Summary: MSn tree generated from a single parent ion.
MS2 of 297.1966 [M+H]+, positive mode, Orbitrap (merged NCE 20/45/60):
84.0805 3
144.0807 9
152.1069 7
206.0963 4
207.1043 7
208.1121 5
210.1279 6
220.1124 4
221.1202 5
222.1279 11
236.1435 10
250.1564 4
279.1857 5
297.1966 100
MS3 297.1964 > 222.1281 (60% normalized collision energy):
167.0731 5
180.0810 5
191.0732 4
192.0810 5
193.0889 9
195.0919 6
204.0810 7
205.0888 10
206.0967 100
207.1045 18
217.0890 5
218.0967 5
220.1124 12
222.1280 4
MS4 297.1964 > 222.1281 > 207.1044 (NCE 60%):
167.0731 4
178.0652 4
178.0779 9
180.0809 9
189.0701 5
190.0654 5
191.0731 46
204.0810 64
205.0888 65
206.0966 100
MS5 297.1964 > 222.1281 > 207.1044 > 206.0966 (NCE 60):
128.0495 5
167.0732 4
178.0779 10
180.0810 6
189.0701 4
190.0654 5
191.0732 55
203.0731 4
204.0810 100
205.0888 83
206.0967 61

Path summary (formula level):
C19H25N2O+ -(C3H9NO)-> C16H16N+ -(CH3)-> C15H13N+ -(H)-> C15H12N+
Which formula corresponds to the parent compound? C19H24N2O. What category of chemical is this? Alkaloids and derivatives > Eburnan-type alkaloids. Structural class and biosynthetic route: Alkaloids / Tryptophan alkaloids. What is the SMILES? CCC12CCCN3CCc4c(n(c5ccccc45)C(O)C1)C32. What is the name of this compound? 14-Isoeburnamine. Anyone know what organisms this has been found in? Kopsia arborea, Kopsia officinalis, among others.
